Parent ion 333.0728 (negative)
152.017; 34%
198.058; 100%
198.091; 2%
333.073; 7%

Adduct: [M-H]-
Formula: C16H18N2O2S2
Fragments: 198.058 C9H12NO2S-, 152.017 C7H6NOS-
Smiles: CCOC(=O)c1c(NC(=S)Nc2ccccc2)sc(C)c1C
Instrument: Orbitrap ID-X
Collision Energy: NCE 15
